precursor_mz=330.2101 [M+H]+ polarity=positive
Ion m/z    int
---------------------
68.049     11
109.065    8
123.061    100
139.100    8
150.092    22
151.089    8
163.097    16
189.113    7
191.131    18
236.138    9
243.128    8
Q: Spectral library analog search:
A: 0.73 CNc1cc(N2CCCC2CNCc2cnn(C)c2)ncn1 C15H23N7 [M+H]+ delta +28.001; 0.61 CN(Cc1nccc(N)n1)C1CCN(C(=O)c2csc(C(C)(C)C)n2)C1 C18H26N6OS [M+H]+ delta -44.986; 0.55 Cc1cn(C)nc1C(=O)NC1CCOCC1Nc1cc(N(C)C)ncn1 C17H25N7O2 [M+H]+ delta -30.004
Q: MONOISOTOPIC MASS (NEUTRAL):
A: 329.2016
Q: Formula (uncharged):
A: C18H24FN5
Q: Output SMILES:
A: CNc1cc(N2CCCC2CNCc2ccc(F)cc2C)ncn1
Q: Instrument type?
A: Bruker timsTOF Pro 2
Q: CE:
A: 40 eV
Q: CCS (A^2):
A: 257.1
